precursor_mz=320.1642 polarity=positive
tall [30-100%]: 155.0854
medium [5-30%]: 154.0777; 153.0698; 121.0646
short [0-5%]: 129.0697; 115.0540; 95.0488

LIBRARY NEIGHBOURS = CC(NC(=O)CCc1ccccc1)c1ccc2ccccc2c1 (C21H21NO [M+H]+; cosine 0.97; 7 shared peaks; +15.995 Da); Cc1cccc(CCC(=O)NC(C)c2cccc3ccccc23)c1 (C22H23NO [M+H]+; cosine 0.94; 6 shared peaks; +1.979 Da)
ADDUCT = [M+H]+
FORMULA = C21H21NO2
FRAGMENTS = 155.0854 C12H11+, 154.0777 C12H10+, 153.0698 C12H9+, 129.0697 C10H9+, 121.0646 C8H9O+
GROUPS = amide, methoxy, benzene ring
SMILES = COc1ccc(CC(=O)NC(C)c2ccc3ccccc3c2)cc1
NAME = 2-(4-methoxyphenyl)-N-[1-(2-naphthyl)ethyl]acetamide
INSTRUMENT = Orbitrap ID-X
COLLISION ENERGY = NCE 60
